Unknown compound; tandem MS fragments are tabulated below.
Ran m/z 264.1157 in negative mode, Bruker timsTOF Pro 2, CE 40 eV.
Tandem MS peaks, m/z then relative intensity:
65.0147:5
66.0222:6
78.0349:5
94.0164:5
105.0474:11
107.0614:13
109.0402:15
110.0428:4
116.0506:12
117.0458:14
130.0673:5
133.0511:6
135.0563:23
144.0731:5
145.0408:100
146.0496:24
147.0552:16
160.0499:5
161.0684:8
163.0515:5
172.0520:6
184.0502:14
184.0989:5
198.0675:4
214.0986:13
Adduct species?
[M-H]-
So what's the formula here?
C13H16FN3O2
Identify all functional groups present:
alcohol; tertiary amine; pyrrolidine; furan; pyrazole
Compound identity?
[(2S,4S)-4-fluoro-1-{[5-(1H-pyrazol-5-yl)furan-2-yl]methyl}pyrrolidin-2-yl]methanol
Structure, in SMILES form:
OCC1CC(F)CN1Cc1ccc(-c2ccn[nH]2)o1
